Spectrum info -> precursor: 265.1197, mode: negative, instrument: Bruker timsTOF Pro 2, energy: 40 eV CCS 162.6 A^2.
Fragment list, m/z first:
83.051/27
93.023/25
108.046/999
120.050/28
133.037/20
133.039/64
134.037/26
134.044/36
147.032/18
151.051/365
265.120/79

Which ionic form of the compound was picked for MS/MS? [M-H]-. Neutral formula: C13H18N2O4. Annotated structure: Cc1cnc(C(=O)NC2(CCO)CCOC2)c(O)c1.
